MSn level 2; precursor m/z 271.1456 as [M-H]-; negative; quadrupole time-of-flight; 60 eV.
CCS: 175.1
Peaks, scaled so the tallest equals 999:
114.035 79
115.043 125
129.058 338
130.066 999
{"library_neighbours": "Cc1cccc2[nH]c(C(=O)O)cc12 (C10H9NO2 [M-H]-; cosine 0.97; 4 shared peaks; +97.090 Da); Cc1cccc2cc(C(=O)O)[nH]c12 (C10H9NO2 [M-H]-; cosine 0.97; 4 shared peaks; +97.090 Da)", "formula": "C16H20N2O2", "fragments": "130.066 C9H8N-, 129.058 C9H7N-, 115.043 C8H5N-, 114.035 C8H4N-", "smiles": "Cc1ccc2[nH]c(C(=O)NC3CCC(O)CC3)cc2c1"}
